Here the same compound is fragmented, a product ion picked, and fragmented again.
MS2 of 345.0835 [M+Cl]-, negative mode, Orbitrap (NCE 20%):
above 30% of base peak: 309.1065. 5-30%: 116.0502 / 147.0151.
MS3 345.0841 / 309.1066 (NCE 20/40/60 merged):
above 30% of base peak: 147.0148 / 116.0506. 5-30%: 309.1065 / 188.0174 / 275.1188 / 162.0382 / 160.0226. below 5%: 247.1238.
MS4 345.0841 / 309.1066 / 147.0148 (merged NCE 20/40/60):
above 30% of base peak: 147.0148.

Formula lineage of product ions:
C18H18ClN2OS-, minus ClH gives C18H17N2OS-, minus C10H12NO gives C8H5NS-
- Which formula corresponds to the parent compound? C18H18N2OS
- Any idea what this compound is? N-(3,5-dimethylphenyl)-2-(1H-indol-3-ylsulfanyl)acetamide
- SMILES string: Cc1cc(C)cc(NC(=O)CSc2c[nH]c3ccccc23)c1
